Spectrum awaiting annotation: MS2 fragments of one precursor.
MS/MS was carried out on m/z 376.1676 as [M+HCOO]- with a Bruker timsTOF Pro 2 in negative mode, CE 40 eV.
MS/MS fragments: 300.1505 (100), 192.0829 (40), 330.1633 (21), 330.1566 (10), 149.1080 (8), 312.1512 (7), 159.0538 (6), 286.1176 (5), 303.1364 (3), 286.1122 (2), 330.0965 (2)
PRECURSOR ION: C19H23FN3O4-
FORMULA: C18H22FN3O2
GROUPS: amide; benzene ring; pyrazole; aryl fluoride
SMILES: Cc1nn(C)c(C)c1C1OCCC1C(=O)NCc1ccc(F)cc1
NAME: (2S,3S)-N-[(4-fluorophenyl)methyl]-2-(1,3,5-trimethyl-1H-pyrazol-4-yl)oxolane-3-carboxamide
